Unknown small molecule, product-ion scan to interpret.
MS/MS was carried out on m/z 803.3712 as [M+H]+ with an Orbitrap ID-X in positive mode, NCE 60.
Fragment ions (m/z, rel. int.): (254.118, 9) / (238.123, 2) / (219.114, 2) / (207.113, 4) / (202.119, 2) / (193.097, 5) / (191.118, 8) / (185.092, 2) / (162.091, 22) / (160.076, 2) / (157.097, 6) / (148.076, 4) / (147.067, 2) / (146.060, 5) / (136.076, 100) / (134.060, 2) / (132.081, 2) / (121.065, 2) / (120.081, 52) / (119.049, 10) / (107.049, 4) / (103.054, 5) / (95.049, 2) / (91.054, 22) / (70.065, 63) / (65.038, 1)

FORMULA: C40H50N8O10
CLASS: Carboxylic acids and derivatives / Amino acids, peptides, and analogues
SMILES: CC(NC(=O)C(N)Cc1ccc(O)cc1)C(=O)NC(Cc1ccccc1)C(=O)NCC(=O)NC(Cc1ccc(O)cc1)C(=O)N1CCCC1C(=O)NC(CO)C(N)=O
NAME: Dermorphin
REPORTED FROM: Agalychnis callidryas
